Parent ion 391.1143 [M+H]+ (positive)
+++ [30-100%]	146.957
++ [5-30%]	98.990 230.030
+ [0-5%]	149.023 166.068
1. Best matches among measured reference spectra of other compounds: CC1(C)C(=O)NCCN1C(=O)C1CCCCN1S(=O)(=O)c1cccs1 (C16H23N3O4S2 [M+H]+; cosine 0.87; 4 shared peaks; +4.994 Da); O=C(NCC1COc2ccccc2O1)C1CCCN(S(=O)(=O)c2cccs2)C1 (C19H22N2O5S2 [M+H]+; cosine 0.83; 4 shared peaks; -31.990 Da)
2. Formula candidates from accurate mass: C19H22N2O3S2 (-0.4 ppm), C9H18ClF3N10S (-1.8 ppm), C21H17F3O4 (-2.2 ppm); 81 CHNOPSFCl formulas within 5 ppm
3. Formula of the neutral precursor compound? C19H22N2O3S2
4. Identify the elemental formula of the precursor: C19H23N2O3S2+
5. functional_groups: amide; sulfonamide; benzene ring; piperidine; thiophene
6. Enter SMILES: O=C(C1CCCCN1S(=O)(=O)c1cccs1)N1CCc2ccccc2C1
7. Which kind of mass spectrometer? Orbitrap ID-X
8. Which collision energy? NCE 60
